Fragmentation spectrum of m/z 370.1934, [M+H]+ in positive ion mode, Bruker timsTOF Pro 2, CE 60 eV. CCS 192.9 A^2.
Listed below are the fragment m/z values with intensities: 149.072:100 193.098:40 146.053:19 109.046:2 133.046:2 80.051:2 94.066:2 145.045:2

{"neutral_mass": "369.1853", "diagnostic_ions": "109.046 = fluorobenzyl", "formula": "C21H24FN3O2", "smiles": "Cn1nc(C(=O)N2CC=C(c3ccccc3F)CC2)c2c1C(C)OC(C)C2"}
